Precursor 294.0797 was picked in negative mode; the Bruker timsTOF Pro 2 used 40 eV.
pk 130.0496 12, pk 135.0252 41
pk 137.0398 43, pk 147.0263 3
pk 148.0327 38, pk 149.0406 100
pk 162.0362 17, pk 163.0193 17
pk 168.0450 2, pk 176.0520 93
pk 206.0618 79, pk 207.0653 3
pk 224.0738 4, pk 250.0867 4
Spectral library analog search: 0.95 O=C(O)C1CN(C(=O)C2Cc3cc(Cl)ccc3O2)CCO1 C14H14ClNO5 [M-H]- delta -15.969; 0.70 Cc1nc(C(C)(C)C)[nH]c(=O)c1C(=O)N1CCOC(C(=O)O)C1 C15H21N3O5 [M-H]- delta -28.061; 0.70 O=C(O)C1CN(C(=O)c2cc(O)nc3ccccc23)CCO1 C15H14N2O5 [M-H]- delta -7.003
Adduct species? [M-H]-
Which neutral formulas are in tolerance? C14H17NO4S (-2.9 ppm), C18H9N5 (+4.0 ppm), C14H14FNO5 (+4.7 ppm), C11H18FNO5S (-6.8 ppm); 37 CHNOPSFCl formulas within 10 ppm
Elemental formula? C14H14FNO5
What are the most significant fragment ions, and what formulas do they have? 206.0618 C11H9FNO2-, 176.0520 C10H7FNO-, 149.0406 C9H6FO-, 148.0327 C9H5FO-, 135.0252 C8H4FO-
Assigned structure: C(=O)(O)C1CN(C(=O)C2Cc3cc(F)ccc3O2)CCO1
